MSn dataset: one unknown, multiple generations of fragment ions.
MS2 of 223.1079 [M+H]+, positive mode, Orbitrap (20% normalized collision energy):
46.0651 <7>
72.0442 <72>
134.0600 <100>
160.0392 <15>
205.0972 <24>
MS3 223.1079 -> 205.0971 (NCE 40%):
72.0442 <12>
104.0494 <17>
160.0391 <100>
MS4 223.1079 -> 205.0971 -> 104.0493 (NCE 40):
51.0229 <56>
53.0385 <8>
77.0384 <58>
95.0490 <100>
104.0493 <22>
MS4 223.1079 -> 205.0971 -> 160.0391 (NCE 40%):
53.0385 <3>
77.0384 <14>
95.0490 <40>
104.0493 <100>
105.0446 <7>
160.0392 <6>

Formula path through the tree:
C11H15N2O3+ -(H2O)-> C11H13N2O2+ -(C4H7NO2)-> C7H6N+
C11H15N2O3+ -(H2O)-> C11H13N2O2+ -(C2H7N)-> C9H6NO2+
- Molecular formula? C11H14N2O3
- Tentative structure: Cc1ccc(NC(=O)N(C)C)c(C(=O)O)c1
